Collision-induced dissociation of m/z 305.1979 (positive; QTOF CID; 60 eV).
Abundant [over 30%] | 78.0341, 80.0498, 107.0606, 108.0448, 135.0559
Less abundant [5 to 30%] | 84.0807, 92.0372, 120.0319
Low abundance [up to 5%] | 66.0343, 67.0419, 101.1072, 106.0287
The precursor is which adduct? [M+H]+
Which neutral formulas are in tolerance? C13H25FN4O3 (-1.5 ppm), C16H24N4O2 (+2.3 ppm), C11H24F4N4O (+6.6 ppm), C9H21FN10O (+7.4 ppm), C11H22F2N8 (-9.6 ppm); 12 CHNOPSFCl formulas within 10 ppm
Suggest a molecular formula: C16H24N4O2
Canonical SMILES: CNc1ncccc1C(=O)N1CC(C)C(NC(=O)C(C)C)C1
